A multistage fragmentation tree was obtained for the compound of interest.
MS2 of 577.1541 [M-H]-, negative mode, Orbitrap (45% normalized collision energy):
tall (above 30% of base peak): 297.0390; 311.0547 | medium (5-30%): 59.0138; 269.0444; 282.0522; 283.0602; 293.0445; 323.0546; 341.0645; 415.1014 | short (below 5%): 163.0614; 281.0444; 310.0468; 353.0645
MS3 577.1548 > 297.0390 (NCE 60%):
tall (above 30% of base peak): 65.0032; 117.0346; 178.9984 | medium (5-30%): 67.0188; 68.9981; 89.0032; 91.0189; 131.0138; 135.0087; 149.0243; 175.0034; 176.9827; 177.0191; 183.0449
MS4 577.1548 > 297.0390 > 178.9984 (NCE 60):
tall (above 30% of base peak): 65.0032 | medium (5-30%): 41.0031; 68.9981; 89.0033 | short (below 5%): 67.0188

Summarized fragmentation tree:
C27H29O14- -(C11H20O8)-> C16H9O6-
formula: C27H30O14
class: Flavonoids / Flavonoid glycosides
smiles: CC1OC(Oc2cc(O)c3c(=O)cc(-c4ccc(O)cc4)oc3c2C2OC(CO)C(O)C(O)C2O)C(O)C(O)C1O
